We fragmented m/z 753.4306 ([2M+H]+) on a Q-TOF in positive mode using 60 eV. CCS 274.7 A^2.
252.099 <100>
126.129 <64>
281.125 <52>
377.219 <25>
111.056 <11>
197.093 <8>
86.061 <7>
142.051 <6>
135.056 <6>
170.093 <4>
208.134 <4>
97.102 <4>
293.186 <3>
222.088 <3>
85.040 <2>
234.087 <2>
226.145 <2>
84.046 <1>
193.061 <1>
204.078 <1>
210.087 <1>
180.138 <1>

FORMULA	C19H28N4O4
SMILES	Cc1nnc(C2CC(O)CN2C(=O)C2CC(=O)N(C3CCC(C)CC3)C2)o1
